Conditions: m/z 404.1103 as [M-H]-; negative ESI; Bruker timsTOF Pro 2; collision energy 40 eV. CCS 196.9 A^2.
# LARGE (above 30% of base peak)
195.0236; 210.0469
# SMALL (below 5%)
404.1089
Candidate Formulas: C19H23N3O3S2 (-1.3 ppm), C19H18ClF2N5O (+1.9 ppm), C18H23Cl2F2N3O (-2.6 ppm), C16H21F6NO2S (-5.3 ppm), C11H19F4N7O3S (-7.5 ppm); 162 CHNOPSFCl formulas within 10 ppm
Formula: C19H23N3O3S2
Fragments: 210.0469 C9H10N2O2S-; 195.0236 C8H7N2O2S-
Smiles: CC1Cc2cc(S(N)(=O)=O)ccc2N1CC(=O)N1CCCC1c1cccs1
